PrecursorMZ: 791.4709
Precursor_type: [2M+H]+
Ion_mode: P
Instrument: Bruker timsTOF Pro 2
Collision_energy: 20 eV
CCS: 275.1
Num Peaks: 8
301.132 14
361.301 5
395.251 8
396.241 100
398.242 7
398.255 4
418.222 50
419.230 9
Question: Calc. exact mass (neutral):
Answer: 395.2321
Question: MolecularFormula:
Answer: C22H29N5O2
Question: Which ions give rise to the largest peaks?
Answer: 396.241 C22H30N5O2+
Question: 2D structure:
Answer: c1nn(CC)cc1C(=O)N1CCN(C2CCCN(Cc3ccccc3)C2=O)CC1
